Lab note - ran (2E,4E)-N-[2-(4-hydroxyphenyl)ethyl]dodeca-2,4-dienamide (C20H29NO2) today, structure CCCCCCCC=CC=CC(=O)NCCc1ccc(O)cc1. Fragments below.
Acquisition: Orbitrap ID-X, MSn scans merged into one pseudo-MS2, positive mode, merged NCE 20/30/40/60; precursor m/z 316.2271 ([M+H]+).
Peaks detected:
(316.2275 33.5); (179.1433 33.1); (121.0648 62.8)
(103.0542 85.6); (95.0491 45.8); (91.0542 100.0)
(77.0385 42.1); (67.0542 37.7); (65.0386 39.7)
(55.0542 65.4); (53.0386 43.9); (51.0230 36.4)
